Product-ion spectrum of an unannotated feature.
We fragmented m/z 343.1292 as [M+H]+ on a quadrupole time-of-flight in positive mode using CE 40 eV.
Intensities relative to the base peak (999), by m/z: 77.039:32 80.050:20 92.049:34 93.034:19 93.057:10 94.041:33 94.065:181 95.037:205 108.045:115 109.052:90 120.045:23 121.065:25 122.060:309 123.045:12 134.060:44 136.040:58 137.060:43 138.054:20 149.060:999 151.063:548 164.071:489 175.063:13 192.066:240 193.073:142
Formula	C18H18N2O5
Smiles	O1CCOc2cc(NC(=O)COc3ccc(NC(C)=O)cc3)ccc21
